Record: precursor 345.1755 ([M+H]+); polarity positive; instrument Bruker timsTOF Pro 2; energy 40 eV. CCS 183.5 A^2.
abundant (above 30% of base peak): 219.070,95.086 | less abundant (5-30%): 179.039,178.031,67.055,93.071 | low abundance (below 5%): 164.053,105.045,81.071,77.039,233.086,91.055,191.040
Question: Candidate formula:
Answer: C18H24N4OS
Question: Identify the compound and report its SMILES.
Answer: C=CCn1c(SCC2(COC)CCCC2)nnc1-c1cccnc1
